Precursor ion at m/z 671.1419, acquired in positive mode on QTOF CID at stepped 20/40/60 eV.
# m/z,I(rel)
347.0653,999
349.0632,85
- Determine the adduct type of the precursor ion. [2M+Na]+
- Which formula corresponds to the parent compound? C12H15F3N2O3S
